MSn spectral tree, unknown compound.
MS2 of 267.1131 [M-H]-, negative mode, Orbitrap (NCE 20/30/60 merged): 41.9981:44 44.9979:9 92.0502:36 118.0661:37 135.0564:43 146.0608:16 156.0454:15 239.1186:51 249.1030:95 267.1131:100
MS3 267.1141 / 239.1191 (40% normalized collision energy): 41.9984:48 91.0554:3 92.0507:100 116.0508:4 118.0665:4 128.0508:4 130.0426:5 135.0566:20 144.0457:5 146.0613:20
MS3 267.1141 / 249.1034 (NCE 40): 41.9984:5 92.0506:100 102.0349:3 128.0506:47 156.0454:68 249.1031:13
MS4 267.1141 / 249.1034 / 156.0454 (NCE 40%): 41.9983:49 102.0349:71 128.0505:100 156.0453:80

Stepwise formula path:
C16H15N2O2-, minus CO gives C15H15N2O-
C16H15N2O2-, minus H2O gives C16H13N2O-, minus C6H7N gives C10H6NO-
Question: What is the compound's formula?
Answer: C16H16N2O2
Question: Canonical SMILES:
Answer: Cc1ccc(C(=O)NC2c3ccccc3CC2O)cn1
